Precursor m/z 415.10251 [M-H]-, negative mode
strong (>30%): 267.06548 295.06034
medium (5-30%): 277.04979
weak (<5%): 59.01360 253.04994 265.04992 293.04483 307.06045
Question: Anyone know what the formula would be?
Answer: C21H20O9
Question: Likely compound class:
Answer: Isoflavonoids / Isoflavonoid C-glycosides
Question: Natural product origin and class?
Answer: Shikimates and Phenylpropanoids / Isoflavonoids
Question: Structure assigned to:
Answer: Puerarin
Question: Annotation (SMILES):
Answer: O=c1c(-c2ccc(O)cc2)coc2c(C3OC(CO)C(O)C(O)C3O)c(O)ccc12
Question: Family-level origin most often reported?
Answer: Fabaceae
Question: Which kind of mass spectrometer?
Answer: Orbitrap ID-X
Question: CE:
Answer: NCE 45
